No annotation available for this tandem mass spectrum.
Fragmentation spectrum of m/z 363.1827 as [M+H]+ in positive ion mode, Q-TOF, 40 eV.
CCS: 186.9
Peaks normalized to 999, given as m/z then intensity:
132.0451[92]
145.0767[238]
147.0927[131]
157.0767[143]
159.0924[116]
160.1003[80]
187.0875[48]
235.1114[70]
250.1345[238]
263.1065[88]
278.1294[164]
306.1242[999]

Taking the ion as [M+H]+, the neutral mass is 363.1827 - 1.0073 = 362.1754 Da.
64 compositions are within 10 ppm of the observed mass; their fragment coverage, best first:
C21H22N4O2 +3.2 ppm, 100%
C16H23ClN8 +5.5 ppm, 80%
C13H26N6O4S +5.0 ppm, 74%
C18H26ClF3N2 +4.9 ppm, 54%
Fragments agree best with C21H22N4O2, which has 13 rings plus double bonds and a +3.2 ppm error.
Consistent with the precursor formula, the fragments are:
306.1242 C18H16N3O2+, loss of C3H7N
278.1294 C17H16N3O+, loss of C4H7NO
250.1345 C16H16N3+, loss of C5H7NO2
159.0924 C10H11N2+, loss of C11H12N2O2
157.0767 C10H9N2+, loss of C11H14N2O2
147.0927 C9H11N2+, loss of C12H12N2O2
145.0767 C9H9N2+, loss of C12H14N2O2
Portions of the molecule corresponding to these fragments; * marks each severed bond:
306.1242 *C(=O)c1cccc(NC(=O)Cn2c(CC)nc3ccccc32)c1
278.1294 *c1cccc(NC(=O)Cn2c(CC)nc3ccccc32)c1
159.0924 *Cn1c(CC)nc2ccccc21
157.0767 *Cn1c(CC)nc2ccccc21
Note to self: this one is CCc1nc2ccccc2n1CC(=O)Nc1cccc(C(=O)NC2CC2)c1, C21H22N4O2.
